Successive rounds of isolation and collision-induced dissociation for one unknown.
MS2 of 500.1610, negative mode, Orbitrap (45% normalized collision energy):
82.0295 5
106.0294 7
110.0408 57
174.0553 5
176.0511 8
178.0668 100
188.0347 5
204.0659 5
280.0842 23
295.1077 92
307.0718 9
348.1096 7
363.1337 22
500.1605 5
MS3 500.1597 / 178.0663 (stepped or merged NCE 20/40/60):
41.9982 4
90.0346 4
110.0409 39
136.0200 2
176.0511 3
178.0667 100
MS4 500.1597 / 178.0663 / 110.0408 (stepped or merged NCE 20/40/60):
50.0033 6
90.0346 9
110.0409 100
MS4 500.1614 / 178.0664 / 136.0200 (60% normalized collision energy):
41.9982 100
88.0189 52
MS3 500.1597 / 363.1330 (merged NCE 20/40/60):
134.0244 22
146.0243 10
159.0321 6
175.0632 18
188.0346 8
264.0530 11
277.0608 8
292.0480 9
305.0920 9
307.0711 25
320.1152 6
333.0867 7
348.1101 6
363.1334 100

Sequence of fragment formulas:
C28H23FN3O5-, minus C7H4FNO gives C21H19N2O4-
Question: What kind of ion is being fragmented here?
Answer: [M-H]-
Question: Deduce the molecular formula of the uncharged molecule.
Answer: C28H24FN3O5
Question: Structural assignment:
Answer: O(C)c1cc2c(Oc3ccc(NC(=O)C4(C(=O)Nc5ccc(F)cc5)CC4)cc3)ccnc2cc1OC
Question: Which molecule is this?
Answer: Cabozantinib
